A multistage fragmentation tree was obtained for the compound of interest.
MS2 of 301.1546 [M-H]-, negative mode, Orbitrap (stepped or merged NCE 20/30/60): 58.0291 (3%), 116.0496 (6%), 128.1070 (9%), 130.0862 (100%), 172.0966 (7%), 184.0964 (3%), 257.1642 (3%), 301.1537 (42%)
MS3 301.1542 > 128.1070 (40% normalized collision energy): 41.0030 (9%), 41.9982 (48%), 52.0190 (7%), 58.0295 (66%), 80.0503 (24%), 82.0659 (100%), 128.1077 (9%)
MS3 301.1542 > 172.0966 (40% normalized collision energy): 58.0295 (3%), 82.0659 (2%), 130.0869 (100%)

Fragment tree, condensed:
C17H21N2O3- -(C9H7N)-> C8H14NO3-
Question: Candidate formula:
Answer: C17H22N2O3
Question: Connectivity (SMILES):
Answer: CCCCC(NC(=O)CCc1c[nH]c2ccccc12)C(=O)O
